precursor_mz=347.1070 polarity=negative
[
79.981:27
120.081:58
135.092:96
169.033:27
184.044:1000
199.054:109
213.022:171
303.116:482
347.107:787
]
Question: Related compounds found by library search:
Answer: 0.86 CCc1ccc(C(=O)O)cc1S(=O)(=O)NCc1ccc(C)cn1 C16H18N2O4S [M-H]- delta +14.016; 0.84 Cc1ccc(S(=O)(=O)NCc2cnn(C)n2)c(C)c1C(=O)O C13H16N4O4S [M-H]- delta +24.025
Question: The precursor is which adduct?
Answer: [M-H]-
Question: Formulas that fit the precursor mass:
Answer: C17H20N2O4S (-0.3 ppm), C15H14F2N6O2 (-1.0 ppm), C15H22FO6P (+1.4 ppm), C21H12N6 (+5.6 ppm), C15H17FN6OS (-7.4 ppm); 92 CHNOPSFCl formulas within 10 ppm
Question: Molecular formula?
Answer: C17H20N2O4S
Question: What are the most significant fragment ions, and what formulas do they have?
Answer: 303.116 C16H19N2O2S-, 213.022 C9H9O4S-, 199.054 C8H11N2O2S-, 184.044 C8H10NO2S-, 135.092 C8H11N2-, 120.081 C8H10N-
Question: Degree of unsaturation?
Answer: 9
Question: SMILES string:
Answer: CCc1cccnc1CNS(=O)(=O)c1cc(C(=O)O)cc(C)c1C
Question: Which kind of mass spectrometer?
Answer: Bruker timsTOF Pro 2
Question: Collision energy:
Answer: stepped 20/40/60 eV
Question: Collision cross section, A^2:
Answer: 195.7
